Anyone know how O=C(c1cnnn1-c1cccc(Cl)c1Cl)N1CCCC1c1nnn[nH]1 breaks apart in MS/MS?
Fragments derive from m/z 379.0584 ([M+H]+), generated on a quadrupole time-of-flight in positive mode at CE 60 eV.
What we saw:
[
70.065;36
144.961;42
147.996;35
149.003;48
156.961;66
183.972;100
]
